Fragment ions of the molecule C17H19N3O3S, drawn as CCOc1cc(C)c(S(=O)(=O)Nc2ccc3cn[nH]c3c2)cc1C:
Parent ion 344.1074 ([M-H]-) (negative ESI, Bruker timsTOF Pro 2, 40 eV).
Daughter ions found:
344.1096 (4) [C17H18N3O3S-] / 251.1066 (100) /
250.0994 (42) / 236.0835 (72) /
223.0884 (10) / 222.0920 (4) /
221.0580 (3) / 213.0586 (4) [C10H13O3S-] /
211.0884 (17) / 210.0806 (6) /
209.0728 (8) / 146.0609 (8) /
131.0492 (8) [C9H7O-] / 130.0416 (7) [C7H4N3-] /
118.0415 (4) / 116.0262 (19)
